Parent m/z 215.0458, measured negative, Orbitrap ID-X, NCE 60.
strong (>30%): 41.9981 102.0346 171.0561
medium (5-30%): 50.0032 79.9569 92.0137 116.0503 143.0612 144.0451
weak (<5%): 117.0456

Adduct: [M-H]-
Neutral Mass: 216.0535
Neutral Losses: CO2 (carbon dioxide) to 171.0561
Formula: C11H8N2O3
Smiles: O=C(O)c1ccc(-c2ccccn2)[nH]c1=O
